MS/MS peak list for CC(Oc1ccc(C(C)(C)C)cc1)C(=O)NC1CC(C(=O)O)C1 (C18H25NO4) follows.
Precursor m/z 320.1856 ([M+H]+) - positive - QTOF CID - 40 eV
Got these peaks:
70.0650 (117, C4H8N+), 84.0443 (90, C4H6NO+), 91.0545 (147, C7H7+), 93.0707 (92, C7H9+), 96.0444 (83, C5H6NO+), 97.0525 (168, C5H7NO+), 98.0606 (826, C5H8NO+), 105.0705 (191, C8H9+), 107.0858 (110, C8H11+), 110.0607 (87, C6H8NO+), 121.0655 (187, C8H9O+), 121.1021 (89, C9H13+), 124.0762 (307, C7H10NO+), 125.0841 (404, C7H11NO+), 133.1018 (301, C10H13+), 142.0869 (96, C7H12NO2+), 152.0714 (209, C8H10NO2+), 153.0789 (552, C8H11NO2+), 159.1171 (154, C12H15+), 177.1282 (999, C12H17O+)
